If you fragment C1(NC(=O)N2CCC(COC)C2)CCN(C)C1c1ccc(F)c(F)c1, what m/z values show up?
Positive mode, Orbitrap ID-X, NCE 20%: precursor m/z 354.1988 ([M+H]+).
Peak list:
medium: 142.0860 | large: 116.1065,239.0989,354.1988
